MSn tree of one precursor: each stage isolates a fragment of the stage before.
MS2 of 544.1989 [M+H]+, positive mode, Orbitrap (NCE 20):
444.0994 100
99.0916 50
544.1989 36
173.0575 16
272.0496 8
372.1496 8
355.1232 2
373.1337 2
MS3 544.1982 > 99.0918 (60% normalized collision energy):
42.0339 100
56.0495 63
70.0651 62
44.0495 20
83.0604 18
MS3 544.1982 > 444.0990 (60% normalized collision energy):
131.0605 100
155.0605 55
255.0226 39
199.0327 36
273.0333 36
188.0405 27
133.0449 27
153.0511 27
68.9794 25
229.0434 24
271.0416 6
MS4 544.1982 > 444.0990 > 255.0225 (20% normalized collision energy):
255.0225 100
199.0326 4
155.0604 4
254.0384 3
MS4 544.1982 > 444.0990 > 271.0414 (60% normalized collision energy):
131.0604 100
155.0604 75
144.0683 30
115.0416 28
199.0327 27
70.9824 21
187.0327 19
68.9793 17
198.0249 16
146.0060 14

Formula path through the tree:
C27H29F3N5O2S+ -(C22H18F3N3O2S)-> C5H11N2+
C27H29F3N5O2S+ -(C5H12N2)-> C22H17F3N3O2S+ -(C9H10F3N)-> C13H7N2O2S+
C27H29F3N5O2S+ -(C5H12N2)-> C22H17F3N3O2S+ -(C9H7N3O)-> C13H10F3OS+
Q: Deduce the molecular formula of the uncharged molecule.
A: C27H28F3N5O2S
Q: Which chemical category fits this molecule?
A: Trifluoromethylbenzenes
Q: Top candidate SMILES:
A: CC(Oc1cc(-n2cnc3ccc(CN4CCN(C)CC4)cc32)sc1C(N)=O)c1ccccc1C(F)(F)F
